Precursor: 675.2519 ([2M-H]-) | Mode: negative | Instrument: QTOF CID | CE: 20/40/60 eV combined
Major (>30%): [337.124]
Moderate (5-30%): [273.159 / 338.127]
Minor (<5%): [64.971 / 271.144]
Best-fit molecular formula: C16H22N2O4S
Identify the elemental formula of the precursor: C32H43N4O8S2-
Functional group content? amide, sulfone, phenol, tertiary amine, benzene ring, piperazine
Structure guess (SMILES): O=C(C1CCS(=O)(=O)C1)N1CCN(Cc2cccc(O)c2)CC1
